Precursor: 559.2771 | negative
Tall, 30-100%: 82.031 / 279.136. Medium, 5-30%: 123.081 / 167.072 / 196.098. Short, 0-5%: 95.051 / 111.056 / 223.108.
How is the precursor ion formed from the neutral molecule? [2M-H]-. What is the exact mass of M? 280.1423. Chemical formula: C14H20N2O4. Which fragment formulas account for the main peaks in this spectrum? 279.136 C14H19N2O4-; 196.098 C10H14NO3-; 82.031 C4H4NO-. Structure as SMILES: C1(CC(=O)NCc2nocc2C)CCC(C(=O)O)CC1. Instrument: Bruker timsTOF Pro 2. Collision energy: 60 eV. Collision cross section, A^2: 230.7.
